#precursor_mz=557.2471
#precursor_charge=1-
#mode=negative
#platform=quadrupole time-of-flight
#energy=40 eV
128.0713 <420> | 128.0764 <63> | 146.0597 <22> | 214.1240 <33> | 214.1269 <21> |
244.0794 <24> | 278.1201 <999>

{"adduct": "[2M-H]-", "neutral_mass": "279.1271", "formula": "C15H18FNO3", "fragments": "278.1201 C15H17FNO3-; 214.1240 C14H16NO-; 128.0713 C6H10NO2-", "smiles": "O=C(CCc1ccccc1F)NC1(C(=O)O)CCCC1"}
